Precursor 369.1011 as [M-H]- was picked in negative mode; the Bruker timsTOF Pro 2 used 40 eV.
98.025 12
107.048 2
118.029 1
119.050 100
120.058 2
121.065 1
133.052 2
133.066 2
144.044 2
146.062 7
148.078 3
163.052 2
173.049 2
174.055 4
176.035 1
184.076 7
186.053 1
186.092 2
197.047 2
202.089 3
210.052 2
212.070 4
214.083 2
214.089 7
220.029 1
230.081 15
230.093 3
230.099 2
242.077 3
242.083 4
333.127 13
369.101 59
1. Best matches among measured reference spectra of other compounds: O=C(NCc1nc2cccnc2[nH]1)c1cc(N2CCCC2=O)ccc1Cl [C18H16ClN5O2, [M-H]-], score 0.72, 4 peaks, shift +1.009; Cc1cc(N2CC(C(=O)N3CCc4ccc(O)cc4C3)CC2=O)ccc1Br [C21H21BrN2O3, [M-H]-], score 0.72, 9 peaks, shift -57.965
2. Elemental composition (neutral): C20H19ClN2O3
3. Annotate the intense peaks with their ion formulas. 333.127 C20H17N2O3-, 184.076 C12H10NO-, 146.062 C9H8NO-, 119.050 C8H7O-, 98.025 C4H4NO2-
4. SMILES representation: O=C1CC(C(=O)N2CCc3ccc(O)cc3C2)CN1c1ccccc1Cl
5. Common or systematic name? 1-(2-chlorophenyl)-4-(7-hydroxy-1,2,3,4-tetrahydroisoquinoline-2-carbonyl)pyrrolidin-2-one
